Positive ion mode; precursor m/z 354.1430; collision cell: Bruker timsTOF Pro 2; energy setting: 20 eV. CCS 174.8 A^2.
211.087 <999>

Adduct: [M+H]+. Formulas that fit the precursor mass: C9H20ClF4N7O (+0.9 ppm), C14H19F4N3O3 (-1.5 ppm), C17H18F3N3O2 (+1.7 ppm), C16H24N3O2PS (+8.6 ppm), C9H19F4N5O5 (+9.9 ppm); 70 CHNOPSFCl formulas within 10 ppm. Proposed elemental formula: C17H18F3N3O2. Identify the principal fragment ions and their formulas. 211.087 C13H11N2O+. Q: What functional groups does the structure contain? alcohol, tertiary amine, benzene ring, furan, pyrazole, trifluoromethyl. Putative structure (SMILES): CN(Cc1cn(C)nc1-c1cc2ccccc2o1)CC(O)C(F)(F)F.
